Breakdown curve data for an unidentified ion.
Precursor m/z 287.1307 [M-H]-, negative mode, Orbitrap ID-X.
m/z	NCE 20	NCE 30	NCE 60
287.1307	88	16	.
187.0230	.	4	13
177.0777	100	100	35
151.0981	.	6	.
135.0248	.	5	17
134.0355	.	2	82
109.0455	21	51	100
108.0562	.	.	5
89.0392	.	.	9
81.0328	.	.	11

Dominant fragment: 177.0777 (C8H9N4O-) at low energy, 109.0455 (C7H6F-) at high energy.
Annotate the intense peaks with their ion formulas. 177.0777 C8H9N4O-; 135.0248 C8H4FO-; 134.0355 C6H4N3O-; 109.0455 C7H6F-; 81.0328 C3H3N3-. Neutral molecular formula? C15H17FN4O. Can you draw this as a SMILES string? O=C(Cc1cccc(F)c1)Nc1cn[nH]c1C1CCNC1. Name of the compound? 2-(3-fluorophenyl)-N-[5-(pyrrolidin-3-yl)-1H-pyrazol-4-yl]acetamide.
